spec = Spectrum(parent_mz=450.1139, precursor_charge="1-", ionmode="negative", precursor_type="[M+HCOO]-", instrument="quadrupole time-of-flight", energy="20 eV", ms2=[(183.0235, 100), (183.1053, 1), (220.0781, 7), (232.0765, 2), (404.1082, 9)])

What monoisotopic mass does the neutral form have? 405.1159
Proposed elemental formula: C19H20FN3O4S
Which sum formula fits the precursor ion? C20H21FN3O6S-
Neutral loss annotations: CH2O2 (formic acid from the adduct) to 404.1082
Structure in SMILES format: c1cc(N2CC(C(=O)NCCc3ccc(F)cc3)CC2=O)cc(S(N)(=O)=O)c1
